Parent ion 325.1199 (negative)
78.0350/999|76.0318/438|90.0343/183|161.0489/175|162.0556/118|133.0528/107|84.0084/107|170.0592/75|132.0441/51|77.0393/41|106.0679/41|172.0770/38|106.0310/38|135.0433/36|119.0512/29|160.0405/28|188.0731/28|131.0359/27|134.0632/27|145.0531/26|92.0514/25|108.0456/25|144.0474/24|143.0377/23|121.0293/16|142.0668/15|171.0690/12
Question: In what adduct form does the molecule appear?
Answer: [M-H]-
Question: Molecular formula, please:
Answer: C18H18N2O4
Question: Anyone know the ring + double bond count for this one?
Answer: 11
Question: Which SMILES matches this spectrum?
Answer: O=C(O)c1ccc(C(=O)N2CCC(OCc3ccncc3)C2)cc1
Question: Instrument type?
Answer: Bruker timsTOF Pro 2
Question: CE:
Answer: 60 eV
Question: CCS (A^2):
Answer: 190.7
